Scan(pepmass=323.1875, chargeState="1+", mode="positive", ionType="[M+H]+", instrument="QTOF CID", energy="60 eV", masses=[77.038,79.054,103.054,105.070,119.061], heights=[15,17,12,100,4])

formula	C19H22N4O
smiles	Cc1cccc(CNC(=O)NCCCn2cnc3ccccc32)c1
